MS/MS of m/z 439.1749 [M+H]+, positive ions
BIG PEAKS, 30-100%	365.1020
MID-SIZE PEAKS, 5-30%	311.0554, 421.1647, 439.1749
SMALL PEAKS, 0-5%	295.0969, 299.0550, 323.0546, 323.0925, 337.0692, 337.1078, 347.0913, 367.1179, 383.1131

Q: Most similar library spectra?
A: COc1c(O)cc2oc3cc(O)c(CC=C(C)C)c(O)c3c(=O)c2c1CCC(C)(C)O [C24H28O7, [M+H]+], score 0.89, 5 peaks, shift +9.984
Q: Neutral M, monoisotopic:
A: 438.1679
Q: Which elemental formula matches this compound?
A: C25H26O7
Q: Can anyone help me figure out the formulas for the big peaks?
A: 421.1647 C25H25O6+, 367.1179 C21H19O6+, 365.1020 C21H17O6+, 323.0546 C18H11O6+, 311.0554 C17H11O6+
Q: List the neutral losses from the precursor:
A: H2O (water) to 421.1647
Q: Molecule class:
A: Flavones
Q: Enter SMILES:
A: C=C(C)C(O)Cc1c(O)cc(O)c2c(=O)c(CC=C(C)C)c(-c3ccc(O)cc3O)oc12
Q: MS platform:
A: Orbitrap ID-X
Q: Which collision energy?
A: NCE 30
